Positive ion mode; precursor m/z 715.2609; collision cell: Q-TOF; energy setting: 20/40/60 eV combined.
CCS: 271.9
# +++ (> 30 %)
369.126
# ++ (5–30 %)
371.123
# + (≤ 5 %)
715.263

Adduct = [2M+Na]+
Neutral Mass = 346.1351
Formula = C18H22N2O3S
